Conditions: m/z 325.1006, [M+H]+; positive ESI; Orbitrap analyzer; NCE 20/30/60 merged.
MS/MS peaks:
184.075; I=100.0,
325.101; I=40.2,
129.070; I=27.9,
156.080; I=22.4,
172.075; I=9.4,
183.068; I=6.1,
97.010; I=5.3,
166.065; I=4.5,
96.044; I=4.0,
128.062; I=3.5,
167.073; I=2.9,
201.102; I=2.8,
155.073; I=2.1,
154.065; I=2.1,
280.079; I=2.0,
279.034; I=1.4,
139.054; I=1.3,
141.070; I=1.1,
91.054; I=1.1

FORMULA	C18H16N2O2S
NAME	N-[(2-PHENOXYPYRIDIN-3-YL)METHYL]-2-(THIOPHEN-3-YL)ACETAMIDE
SMILES	c1(CC(=O)NCc2cccnc2Oc2ccccc2)ccsc1
